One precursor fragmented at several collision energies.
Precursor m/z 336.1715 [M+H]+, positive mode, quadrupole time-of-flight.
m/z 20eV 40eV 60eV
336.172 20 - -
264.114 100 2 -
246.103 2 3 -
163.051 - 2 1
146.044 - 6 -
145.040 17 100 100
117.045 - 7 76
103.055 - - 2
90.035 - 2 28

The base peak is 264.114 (C16H14N3O+) when the collision energy is low and 145.040 (C8H5N2O+) when it is high.
What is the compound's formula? C20H21N3O2. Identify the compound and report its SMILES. C1(c2ccccc2)CN(C(=O)c2cn3ccccc3n2)C(C)(C)CO1.
